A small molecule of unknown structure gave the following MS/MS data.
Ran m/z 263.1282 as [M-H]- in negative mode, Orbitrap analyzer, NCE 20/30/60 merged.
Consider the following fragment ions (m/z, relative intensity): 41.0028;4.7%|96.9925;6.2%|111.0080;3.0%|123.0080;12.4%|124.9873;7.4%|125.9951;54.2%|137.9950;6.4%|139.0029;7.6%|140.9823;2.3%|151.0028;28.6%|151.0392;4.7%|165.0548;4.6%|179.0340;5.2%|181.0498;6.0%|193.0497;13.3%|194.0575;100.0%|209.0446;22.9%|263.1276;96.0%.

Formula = C15H20O4
Groups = ketone; prenyl
Name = hulupinic acid
Smiles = CC(C)=CCC1(CC=C(C)C)C(=O)C(O)=C(O)C1=O
Main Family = Cannabaceae
